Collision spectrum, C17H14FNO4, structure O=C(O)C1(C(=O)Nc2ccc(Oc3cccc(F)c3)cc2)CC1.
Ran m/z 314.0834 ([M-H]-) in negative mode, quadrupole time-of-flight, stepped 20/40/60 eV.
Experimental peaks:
strong (>30%): 202.0676 270.0936
medium (5-30%): 107.0371 134.0248 175.0636 314.0831
weak (<5%): 106.0292 174.0562
Ion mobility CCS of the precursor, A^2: 192.5
